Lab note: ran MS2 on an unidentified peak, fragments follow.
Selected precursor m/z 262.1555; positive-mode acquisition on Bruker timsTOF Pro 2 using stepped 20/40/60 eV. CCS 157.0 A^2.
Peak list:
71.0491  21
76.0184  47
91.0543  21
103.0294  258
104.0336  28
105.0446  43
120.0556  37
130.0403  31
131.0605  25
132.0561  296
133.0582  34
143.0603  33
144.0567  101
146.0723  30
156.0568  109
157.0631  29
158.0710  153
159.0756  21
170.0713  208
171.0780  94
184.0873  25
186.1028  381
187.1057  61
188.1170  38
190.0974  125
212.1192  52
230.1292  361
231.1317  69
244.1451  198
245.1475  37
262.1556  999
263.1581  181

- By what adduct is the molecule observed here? [M+H]+
- Formula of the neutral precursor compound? C14H19N3O2
- SMILES: c1(C#N)cccc(N2CC(COC)OC(C)(C)C2)n1
- What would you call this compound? 6-[6-(methoxymethyl)-2,2-dimethylmorpholin-4-yl]pyridine-2-carbonitrile
